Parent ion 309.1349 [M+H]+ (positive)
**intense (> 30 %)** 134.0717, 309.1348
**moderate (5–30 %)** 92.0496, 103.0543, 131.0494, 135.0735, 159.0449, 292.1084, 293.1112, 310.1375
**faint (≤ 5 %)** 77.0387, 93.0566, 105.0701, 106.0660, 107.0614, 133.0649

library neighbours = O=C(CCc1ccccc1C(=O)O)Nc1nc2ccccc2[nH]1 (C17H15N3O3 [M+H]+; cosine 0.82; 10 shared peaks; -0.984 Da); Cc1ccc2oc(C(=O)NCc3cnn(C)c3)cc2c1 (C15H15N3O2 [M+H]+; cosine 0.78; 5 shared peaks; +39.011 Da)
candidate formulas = C17H16N4O2 (+1.0 ppm), C12H16F4N4O (+5.2 ppm), C14H20N4O2S (-10.0 ppm); 36 CHNOPSFCl formulas within 10 ppm
formula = C17H16N4O2
neutral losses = H3N (ammonia) to 292.1084
smiles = NC(=O)c1ccc(CCC(=O)Nc2nc3ccccc3[nH]2)cc1
instrument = Bruker timsTOF Pro 2
collision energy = stepped 20/40/60 eV
ccs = 165.5
